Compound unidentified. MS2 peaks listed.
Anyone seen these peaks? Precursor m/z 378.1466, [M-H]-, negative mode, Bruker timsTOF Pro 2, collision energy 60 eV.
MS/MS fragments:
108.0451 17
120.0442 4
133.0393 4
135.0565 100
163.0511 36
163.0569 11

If [M-H]- is correct, the neutral compound is 378.1466 + 1.0073 = 379.1539 Da.
10 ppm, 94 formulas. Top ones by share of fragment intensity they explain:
C14H21N9O2S 0.0 ppm, 100%
C18H22FN3O5 -1.2 ppm, 100%
C21H21N3O4 +1.8 ppm, 100%
C19H26NO5P -2.6 ppm, 100%
C11H19F2N9O4 +2.8 ppm, 100%
Candidate C21H21N3O4 preferred (+1.8 ppm, RDBE 13); candidates such as C14H21N9O2S achieve the same coverage only with more heteroatom kinds.
Fragment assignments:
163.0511 C8H7N2O2-, loss of C13H13NO2
135.0565 C7H7N2O-, loss of C14H13NO3
133.0393 C7H5N2O-, loss of C14H15NO3
120.0442 C7H6NO-, loss of C14H14N2O3
108.0451 C6H6NO-, loss of C15H14N2O3
All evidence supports C21H21N3O4 with the connectivity Cn1c(=O)oc2ccc(NC(=O)C3CCN(C(=O)c4ccccc4)CC3)cc21.
